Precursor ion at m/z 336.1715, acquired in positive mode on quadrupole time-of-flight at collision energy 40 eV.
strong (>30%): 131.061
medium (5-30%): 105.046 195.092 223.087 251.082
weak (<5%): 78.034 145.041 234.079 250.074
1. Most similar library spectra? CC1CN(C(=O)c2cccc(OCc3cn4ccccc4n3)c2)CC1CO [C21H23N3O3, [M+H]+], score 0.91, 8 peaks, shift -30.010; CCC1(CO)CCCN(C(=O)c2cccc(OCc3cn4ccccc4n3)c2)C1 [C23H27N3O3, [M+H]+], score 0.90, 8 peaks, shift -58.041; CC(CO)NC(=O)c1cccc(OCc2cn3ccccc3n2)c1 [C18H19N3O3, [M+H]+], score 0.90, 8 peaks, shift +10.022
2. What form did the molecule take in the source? [M+H]+
3. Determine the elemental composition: C20H21N3O2
4. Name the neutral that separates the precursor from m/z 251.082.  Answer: C5H11N
5. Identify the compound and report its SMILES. c1cc(OCc2cn3ccccc3n2)cc(C(=O)N(CC)C2CC2)c1
